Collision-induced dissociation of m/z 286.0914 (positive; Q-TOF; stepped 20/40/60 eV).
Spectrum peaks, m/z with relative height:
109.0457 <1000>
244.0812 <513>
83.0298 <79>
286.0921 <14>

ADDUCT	[M+H]+
NEUTRAL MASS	285.0835
PRECURSOR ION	C13H17FNO3S+
NEUTRAL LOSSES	C2H2O (ketene) to 244.0812
FORMULA	C13H16FNO3S
NAME	N-(1,1-dioxo-1lambda6-thiolan-3-yl)-N-[(2-fluorophenyl)methyl]acetamide
SMILES	CC(=O)N(Cc1ccccc1F)C1CCS(=O)(=O)C1
